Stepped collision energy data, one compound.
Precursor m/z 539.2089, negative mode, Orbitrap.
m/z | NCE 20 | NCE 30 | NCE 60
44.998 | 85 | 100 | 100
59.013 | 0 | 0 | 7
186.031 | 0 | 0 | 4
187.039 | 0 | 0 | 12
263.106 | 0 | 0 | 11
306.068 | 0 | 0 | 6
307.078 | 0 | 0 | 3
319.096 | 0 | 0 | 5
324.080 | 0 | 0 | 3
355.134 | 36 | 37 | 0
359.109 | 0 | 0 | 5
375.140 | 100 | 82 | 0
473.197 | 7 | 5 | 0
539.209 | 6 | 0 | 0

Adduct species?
[M+HCOO]-
Give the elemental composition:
C26H32F2O7
Structure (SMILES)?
CC(=O)OCC(=O)C12OC(C)(C)OC1CC1C3CC(F)C4=CC(=O)C=CC4(C)C3(F)C(O)CC12C
Compound:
fluocinonide
